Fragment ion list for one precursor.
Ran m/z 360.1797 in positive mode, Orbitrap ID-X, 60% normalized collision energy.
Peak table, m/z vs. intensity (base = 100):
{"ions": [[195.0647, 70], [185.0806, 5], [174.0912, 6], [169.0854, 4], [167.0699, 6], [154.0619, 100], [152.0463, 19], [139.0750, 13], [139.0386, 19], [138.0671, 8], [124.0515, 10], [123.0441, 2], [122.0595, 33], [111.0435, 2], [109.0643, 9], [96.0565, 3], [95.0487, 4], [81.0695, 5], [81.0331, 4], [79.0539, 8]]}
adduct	[M+H]+
formula	C20H25NO5
smiles	COc1cc(C(=O)Nc2cc(C)c(O)cc2C(C)C)cc(OC)c1OC
